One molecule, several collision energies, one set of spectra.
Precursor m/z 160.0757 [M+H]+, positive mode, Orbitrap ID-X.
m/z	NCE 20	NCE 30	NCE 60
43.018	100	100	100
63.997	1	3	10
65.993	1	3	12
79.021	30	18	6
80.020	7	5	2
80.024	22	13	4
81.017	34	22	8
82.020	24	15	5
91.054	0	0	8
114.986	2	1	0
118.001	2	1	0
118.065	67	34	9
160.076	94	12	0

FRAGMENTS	118.065 C8H8N+; 43.018 C2H3O+
FORMULA	C10H9NO
CLASS	Organoheterocyclic compounds > Indoles and derivatives
SMILES	CC(=O)c1c[nH]c2ccccc12
NAME	3-Acetylindole
REPORTED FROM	Strychnos cathayensis
